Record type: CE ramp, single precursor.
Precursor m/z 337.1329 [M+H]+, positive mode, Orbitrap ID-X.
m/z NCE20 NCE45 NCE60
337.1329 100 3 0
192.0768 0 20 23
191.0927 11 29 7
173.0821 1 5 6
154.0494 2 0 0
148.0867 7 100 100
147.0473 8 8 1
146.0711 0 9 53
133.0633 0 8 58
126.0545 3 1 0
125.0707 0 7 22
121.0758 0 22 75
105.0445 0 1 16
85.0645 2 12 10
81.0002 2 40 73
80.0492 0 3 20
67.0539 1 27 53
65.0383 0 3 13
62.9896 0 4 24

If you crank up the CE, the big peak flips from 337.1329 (C15H21N4O3S+) to 148.0867 (C8H10N3+).
Q: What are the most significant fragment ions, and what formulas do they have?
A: 191.0927 C9H11N4O+, 148.0867 C8H10N3+, 146.0711 C8H8N3+, 133.0633 C7H7N3+, 81.0002 CH5O2S+, 80.0492 C5H6N+, 67.0539 C5H7+, 65.0383 C5H5+
Q: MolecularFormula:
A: C15H20N4O3S
Q: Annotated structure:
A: Cc1cc(C(=O)NC(C)C2(S(C)(=O)=O)CC2)n2nc(C)cc2n1
